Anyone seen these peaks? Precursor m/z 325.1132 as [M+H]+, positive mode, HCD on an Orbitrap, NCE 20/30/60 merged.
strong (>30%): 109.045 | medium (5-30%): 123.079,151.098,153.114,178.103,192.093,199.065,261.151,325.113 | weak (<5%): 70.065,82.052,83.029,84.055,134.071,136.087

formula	C14H17FN4O2S
name	3-{1-[(3-FLUOROPHENYL)METHANESULFONYL]PYRROLIDIN-2-YL}-5-METHYL-4H-1,2,4-TRIAZOLE
smiles	Cc1nc(C2CCCN2S(=O)(=O)Cc2cccc(F)c2)n[nH]1
